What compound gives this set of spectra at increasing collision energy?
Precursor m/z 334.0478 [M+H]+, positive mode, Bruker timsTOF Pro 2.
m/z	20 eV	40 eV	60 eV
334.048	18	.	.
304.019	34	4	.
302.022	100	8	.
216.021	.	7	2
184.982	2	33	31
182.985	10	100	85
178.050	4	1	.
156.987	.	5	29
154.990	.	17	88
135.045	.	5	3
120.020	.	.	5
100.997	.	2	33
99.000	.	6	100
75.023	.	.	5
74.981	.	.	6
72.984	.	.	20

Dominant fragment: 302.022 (C15H9ClNO4+) at low energy, 99.000 (C5H4Cl+) at high energy.
FORMULA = C16H12ClNO5
NAME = methyl 3-(7-chloro-1,3-dioxaindane-5-amido)benzoate
SMILES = COC(=O)c1cccc(NC(=O)c2cc(Cl)c3c(c2)OCO3)c1
